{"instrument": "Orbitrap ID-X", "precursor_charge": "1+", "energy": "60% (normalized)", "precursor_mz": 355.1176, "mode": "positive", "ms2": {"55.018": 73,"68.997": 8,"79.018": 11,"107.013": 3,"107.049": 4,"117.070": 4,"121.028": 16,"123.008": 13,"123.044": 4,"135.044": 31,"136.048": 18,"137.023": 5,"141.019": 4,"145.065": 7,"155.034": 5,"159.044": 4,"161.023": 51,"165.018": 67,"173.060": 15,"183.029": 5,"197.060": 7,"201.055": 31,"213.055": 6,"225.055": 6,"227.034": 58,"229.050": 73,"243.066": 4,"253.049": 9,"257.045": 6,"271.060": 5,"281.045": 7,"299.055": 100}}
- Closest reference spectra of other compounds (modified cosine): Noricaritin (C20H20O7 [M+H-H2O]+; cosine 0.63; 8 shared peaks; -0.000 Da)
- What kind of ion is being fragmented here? [M+H]+
- What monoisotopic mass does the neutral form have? 354.1103
- Which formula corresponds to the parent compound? C20H18O6
- How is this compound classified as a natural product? Shikimates and Phenylpropanoids; Isoflavonoids; Isoflavones
- Proposed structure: CC(C)=CCc1c(O)cc(O)c2c(=O)c(-c3ccc(O)cc3O)coc12
- Name: 2,3-Dehydrokievitone
- Where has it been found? Phaseolus vulgaris, Lupinus luteus, Phaseolus lunatus, Glycyrrhiza inflata and 1 more
